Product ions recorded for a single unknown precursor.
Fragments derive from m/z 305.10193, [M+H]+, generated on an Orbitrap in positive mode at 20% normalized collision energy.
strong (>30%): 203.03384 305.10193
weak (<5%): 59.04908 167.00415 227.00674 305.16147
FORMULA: C16H16O6
SMILES: CC(C)(O)C(O)COc1c2ccoc2cc2oc(=O)ccc12
NAME: Oxypeucedanin
REPORTED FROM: Prangos pabularia, Prangos latiloba, Prangos bucharica, Angelica dahurica and 10 more
